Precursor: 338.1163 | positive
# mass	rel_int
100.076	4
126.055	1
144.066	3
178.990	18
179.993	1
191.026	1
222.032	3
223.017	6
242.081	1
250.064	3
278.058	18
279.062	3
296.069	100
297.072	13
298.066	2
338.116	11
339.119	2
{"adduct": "[M+H]+", "formula": "C17H20ClNO4", "diagnostic_ions": "100.076 = methylene-morpholinium", "smiles": "CC(C)OCC1CN(C(=O)c2oc3ccccc3c2Cl)CCO1", "name": "4-(3-chloro-1-benzofuran-2-carbonyl)-2-[(propan-2-yloxy)methyl]morpholine", "instrument": "Bruker timsTOF Pro 2", "collision_energy": "20 eV", "ccs": "257.9"}
